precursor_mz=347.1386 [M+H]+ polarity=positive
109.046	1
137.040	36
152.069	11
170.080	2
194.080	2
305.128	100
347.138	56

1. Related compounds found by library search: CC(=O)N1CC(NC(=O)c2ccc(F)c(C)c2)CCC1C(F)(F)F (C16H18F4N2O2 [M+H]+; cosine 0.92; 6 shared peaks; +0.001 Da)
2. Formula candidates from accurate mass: C16H18F4N2O2 (+2.6 ppm), C14H15FN8O2 (+3.2 ppm), C11H27N2O6PS (-4.1 ppm), C12H23N6O2PS (-8.0 ppm), C22H16F2N2 (+9.2 ppm); 78 CHNOPSFCl formulas within 10 ppm
3. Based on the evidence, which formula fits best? C16H18F4N2O2
4. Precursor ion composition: C16H19F4N2O2+
5. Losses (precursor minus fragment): C2H2O (ketene) to 305.128
6. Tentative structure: C1CC(NC(=O)c2ccc(C)c(F)c2)CN(C(C)=O)C1C(F)(F)F
7. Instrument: Bruker timsTOF Pro 2
8. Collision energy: 20 eV
9. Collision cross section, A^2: 174.2
